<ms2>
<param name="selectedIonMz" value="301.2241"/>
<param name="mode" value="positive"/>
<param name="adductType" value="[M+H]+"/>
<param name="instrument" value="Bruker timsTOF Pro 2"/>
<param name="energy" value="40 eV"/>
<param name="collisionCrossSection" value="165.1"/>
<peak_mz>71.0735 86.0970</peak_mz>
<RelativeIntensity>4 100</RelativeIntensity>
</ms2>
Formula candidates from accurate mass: C14H28N4O3 (+2.3 ppm), C12H25FN8 (-6.0 ppm), C9H26F2N8O (-9.8 ppm); 4 CHNOPSFCl formulas within 10 ppm
Q: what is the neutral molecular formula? C14H28N4O3
Fragment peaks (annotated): 86.0970 C5H12N+; 71.0735 C4H9N+
Top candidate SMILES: CCC(C(=O)N1CCOC(CN(C)CC(N)=O)C1)N(C)C
Exam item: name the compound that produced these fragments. 2-[({4-[2-(dimethylamino)butanoyl]morpholin-2-yl}methyl)(methyl)amino]acetamide
